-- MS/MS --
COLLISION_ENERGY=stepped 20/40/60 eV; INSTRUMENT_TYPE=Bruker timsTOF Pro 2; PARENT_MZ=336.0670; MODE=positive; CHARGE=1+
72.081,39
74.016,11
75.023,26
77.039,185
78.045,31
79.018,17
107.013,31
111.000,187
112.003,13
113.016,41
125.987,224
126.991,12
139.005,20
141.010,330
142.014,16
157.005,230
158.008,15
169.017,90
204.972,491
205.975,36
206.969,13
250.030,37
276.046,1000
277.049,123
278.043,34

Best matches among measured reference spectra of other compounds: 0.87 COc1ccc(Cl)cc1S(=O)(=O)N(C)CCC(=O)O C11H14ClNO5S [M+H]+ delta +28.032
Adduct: [M+H]+
neutral_monoisotopic_mass: 335.0594
Candidate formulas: C13H18ClNO5S (+0.9 ppm), C14H20Cl2NO2P (-3.4 ppm), C10H15FN5O3PS (-6.0 ppm), C11H17ClF3NO3S (+8.2 ppm); 93 CHNOPSFCl formulas within 10 ppm
Give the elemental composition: C13H18ClNO5S
Which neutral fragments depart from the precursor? C2H4O2 (acetic acid) to 276.046
Please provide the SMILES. COc1ccc(S(=O)(=O)N(CC)C(C)CC(=O)O)cc1Cl
